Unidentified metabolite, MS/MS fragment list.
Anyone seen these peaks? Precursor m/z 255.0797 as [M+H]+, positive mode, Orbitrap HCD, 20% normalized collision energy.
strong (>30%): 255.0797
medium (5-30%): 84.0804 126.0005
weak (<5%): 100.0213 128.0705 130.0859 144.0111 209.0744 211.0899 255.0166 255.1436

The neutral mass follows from [M+H]+ as 255.0797 - 1.0073 = 254.0724 Da.
How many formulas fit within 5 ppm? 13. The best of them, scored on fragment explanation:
C11H14N2O3S -0.4 ppm, 100%
C9H16F2N2S2 +0.5 ppm, 32%
C6H15ClN6OS +3.0 ppm, 32%
C8H12F2N2O5 +3.9 ppm, 31%
C8H15FN2O4S -4.9 ppm, 42%
Note: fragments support C11H14N2O3S best. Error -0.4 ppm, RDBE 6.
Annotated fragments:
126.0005 C5H4NOS+, loss of C6H11NO2
84.0804 C5H10N+, loss of C6H5NO3S; tetrahydropyridinium (piperidine type)
Correct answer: OC(=O)C1CCCCN1C(=O)c1scnc1C with formula C11H14N2O3S
